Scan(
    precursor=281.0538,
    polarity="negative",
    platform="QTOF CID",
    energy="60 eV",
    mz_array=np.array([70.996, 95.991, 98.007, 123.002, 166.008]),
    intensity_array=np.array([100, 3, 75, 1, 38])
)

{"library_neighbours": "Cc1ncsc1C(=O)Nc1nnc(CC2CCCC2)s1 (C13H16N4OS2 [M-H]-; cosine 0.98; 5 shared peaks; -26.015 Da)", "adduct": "[M-H]-", "neutral_mass": "282.0609", "formula": "C11H14N4OS2", "fragments": "166.008 C6H4N3OS-; 98.007 C4H4NS-; 95.991 C4H2NS-", "rdbe": "7", "smiles": "Cc1ncsc1C(=O)Nc1nnc(CC(C)C)s1"}
